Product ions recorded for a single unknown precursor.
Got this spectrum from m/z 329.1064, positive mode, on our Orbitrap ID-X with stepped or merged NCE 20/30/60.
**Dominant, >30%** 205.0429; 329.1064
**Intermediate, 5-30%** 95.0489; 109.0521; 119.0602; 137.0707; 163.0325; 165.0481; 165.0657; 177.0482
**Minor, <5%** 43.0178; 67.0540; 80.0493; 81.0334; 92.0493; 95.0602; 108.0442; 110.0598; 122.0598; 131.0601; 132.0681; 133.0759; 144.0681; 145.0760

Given [M+H]+, one obtains M = 329.1064 - 1.0073 = 328.0991 Da.
Candidates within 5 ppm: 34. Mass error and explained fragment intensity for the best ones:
C16H16N4O2S -0.8 ppm, 100%
C9H13FN10OS +3.9 ppm, 93%
C13H17FN4O3S -4.3 ppm, 100%
Fragment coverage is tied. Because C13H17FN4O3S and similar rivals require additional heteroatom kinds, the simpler C16H16N4O2S is chosen (-0.8 ppm; RDBE 11).
Candidate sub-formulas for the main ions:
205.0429 C10H9N2OS+, loss of C6H8N2O
177.0482 C9H9N2S+, loss of C7H8N2O2
165.0657 C8H9N2O2+, loss of C8H8N2S
165.0481 C8H9N2S+, loss of C8H8N2O2
163.0325 C8H7N2S+, loss of C8H10N2O2
137.0707 C7H9N2O+, loss of C9H8N2OS
109.0521 C6H7NO+, loss of C10H10N3OS
Interpreted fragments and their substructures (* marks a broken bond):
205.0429 *C(=O)CSc1nc2ccccc2n1C
177.0482 *CSc1nc2ccccc2n1C
165.0657 *CC(=O)NN=Cc1ccc(C)o1
165.0481 *Sc1nc2ccccc2n1C
Verdict: Cc1ccc(C=NNC(=O)CSc2nc3ccccc3n2C)o1 (formula C16H16N4O2S).
